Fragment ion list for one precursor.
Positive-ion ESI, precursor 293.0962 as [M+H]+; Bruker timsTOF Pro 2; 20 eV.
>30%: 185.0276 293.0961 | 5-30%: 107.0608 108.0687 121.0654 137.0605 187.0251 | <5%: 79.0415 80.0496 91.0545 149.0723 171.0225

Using [M+H]+, the arithmetic 293.0962 - 1.0073 gives 292.0889 Da for M.
Formula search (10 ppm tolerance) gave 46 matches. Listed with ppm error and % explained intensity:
C9H11F3N6O2 -2.2 ppm, 97%
C14H16N2O3S +2.6 ppm, 100%
C9H17ClN6OS +5.5 ppm, 100%
C10H16N2O8 -6.0 ppm, 98%
Tied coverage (C14H16N2O3S / C9H17ClN6OS). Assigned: C14H16N2O3S | +2.6 ppm | RDBE 8
The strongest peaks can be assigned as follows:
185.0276 C8H9O3S+, loss of C6H8N2
121.0654 C8H9O+, loss of C6H8N2O2S
108.0687 C6H8N2+, loss of C8H9O3S
107.0608 C6H7N2+, loss of C8H10O3S
80.0496 C5H6N+, loss of C9H11NO3S
Structure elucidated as COc1ccc(S(=O)(=O)N(C)c2ccccn2)c(C)c1; its formula is C14H16N2O3S.
